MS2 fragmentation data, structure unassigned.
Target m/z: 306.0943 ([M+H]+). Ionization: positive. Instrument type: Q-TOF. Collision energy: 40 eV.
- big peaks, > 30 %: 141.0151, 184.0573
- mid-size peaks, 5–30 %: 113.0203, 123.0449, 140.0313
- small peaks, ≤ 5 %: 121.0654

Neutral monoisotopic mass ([M+H]+): 306.0943 - 1.0073 = 305.0870 Da
Mass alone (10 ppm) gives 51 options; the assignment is C16H13F2NO3, error +2.2 ppm, RDBE 10.
How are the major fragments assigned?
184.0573 C9H8F2NO+, loss of C7H6O2
141.0151 C7H3F2O+, loss of C9H11NO2
140.0313 C7H4F2N+, loss of C9H10O3
113.0203 C6H3F2+, loss of C10H11NO3
Proposed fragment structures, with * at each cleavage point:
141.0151 *C(=O)c1cc(F)cc(F)c1
113.0203 *c1cc(F)cc(F)c1
Everything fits O=C(c1cc(F)cc(F)c1)N1CCOc2cc(O)ccc2C1, a C16H13F2NO3 molecule.
